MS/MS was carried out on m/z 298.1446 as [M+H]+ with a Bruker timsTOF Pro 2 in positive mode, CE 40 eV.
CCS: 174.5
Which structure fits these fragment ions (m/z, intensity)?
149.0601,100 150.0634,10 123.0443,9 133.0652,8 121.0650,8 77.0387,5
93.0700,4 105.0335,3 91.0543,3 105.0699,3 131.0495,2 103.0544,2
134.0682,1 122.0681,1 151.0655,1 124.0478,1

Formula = C18H19NO3
Smiles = Cc1ccc(C(=O)NCc2ccc3c(c2)OCCO3)c(C)c1
